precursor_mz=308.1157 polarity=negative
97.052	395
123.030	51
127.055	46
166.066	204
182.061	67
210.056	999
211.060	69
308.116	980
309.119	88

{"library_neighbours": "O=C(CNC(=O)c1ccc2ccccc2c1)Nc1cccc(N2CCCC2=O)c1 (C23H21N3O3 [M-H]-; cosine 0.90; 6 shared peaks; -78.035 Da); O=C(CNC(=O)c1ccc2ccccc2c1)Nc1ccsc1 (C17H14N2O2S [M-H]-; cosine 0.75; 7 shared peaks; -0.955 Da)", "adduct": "[M-H]-", "candidate_formulas": "C16H15N5O2 (+1.3 ppm), C10H20ClN5O4 (+8.4 ppm), C10H19F4NO5 (+9.8 ppm); 32 CHNOPSFCl formulas within 10 ppm", "formula": "C16H15N5O2", "groups": "amide, benzene ring", "smiles": "Cc1nc(NC(=O)CNC(=O)c2ccc3ccccc3c2)n[nH]1", "instrument": "Bruker timsTOF Pro 2", "collision_energy": "stepped 20/40/60 eV", "ccs": "178.4"}
